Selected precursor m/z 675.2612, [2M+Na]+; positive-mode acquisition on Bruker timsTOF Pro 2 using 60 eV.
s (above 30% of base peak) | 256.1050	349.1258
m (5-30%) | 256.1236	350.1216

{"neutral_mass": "326.1354", "precursor_ion": "C30H34F6N8NaO2+", "formula": "C15H17F3N4O", "rdbe": "8", "groups": "amide; piperidine; imidazole; trifluoromethyl", "smiles": "Cn1cc(C(F)(F)F)nc1C1CCCN(C(=O)c2ccc[nH]2)C1"}
